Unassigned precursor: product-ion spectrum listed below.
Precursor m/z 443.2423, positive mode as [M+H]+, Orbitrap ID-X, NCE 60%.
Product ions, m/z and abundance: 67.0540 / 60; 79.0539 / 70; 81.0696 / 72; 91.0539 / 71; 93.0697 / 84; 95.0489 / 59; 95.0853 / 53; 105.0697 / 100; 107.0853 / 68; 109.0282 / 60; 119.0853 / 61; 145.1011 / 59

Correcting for [M+H]+, the parent compound comes out at 443.2423 - 1.0073 = 442.2350 Da.
Q: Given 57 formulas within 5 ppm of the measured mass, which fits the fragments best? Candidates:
C24H36F2O3S -0.7 ppm, 100%
C21H35ClN4O4 +0.8 ppm, 100%
C26H34O6 -1.2 ppm, 100%
Fragment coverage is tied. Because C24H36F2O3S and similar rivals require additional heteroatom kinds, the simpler C26H34O6 is chosen (-1.2 ppm; RDBE 10).
Fragment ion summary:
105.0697 C8H9+, loss of C18H26O6
93.0697 C7H9+, loss of C19H26O6
91.0539 C7H7+, loss of C19H28O6
81.0696 C6H9+, loss of C20H26O6
79.0539 C6H7+, loss of C20H28O6
Biosynthetic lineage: Terpenoids; Steroids
Source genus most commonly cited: Bufo
Compound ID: Cinobufagin; molecular formula C26H34O6; SMILES CC(=O)OC1C(c2ccc(=O)oc2)C2(C)CCC3C(CCC4CC(O)CCC43C)C23OC13
